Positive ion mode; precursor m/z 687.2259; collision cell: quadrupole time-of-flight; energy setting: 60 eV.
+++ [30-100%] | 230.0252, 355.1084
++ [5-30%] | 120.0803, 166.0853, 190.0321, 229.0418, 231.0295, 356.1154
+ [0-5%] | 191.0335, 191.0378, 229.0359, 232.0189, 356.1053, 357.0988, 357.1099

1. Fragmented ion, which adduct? [2M+Na]+
2. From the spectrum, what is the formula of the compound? C17H20N2O3S
3. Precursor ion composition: C34H40N4NaO6S2+
4. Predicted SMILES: O=C(CCc1nc2ccccc2s1)NC1(C(=O)O)CCCCC1
5. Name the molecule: 1-[3-(1,3-benzothiazol-2-yl)propanamido]cyclohexane-1-carboxylic acid
